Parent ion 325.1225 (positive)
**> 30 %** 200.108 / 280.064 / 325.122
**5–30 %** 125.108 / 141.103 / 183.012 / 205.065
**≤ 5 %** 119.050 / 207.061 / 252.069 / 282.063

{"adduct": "[M+H]+", "neutral_mass": "324.1144", "candidate_formulas": "C12H18F6O3 (-2.4 ppm), C15H20N2O4S (+2.6 ppm), C14H22ClFO5 (+3.8 ppm), C12H24N2O4S2 (-7.8 ppm), C8H12F4N10 (-9.3 ppm); 60 CHNOPSFCl formulas within 10 ppm", "formula": "C15H20N2O4S", "neutral_losses": "C2H7N (dimethylamine or ethylamine) to 280.064", "groups": "amide; sulfonamide; benzene ring; pyrrolidine", "smiles": "CN(C)C(=O)C1CCN(S(=O)(=O)c2cccc3c2OCC3)C1", "instrument": "Bruker timsTOF Pro 2", "collision_energy": "20 eV", "ccs": "170.6"}
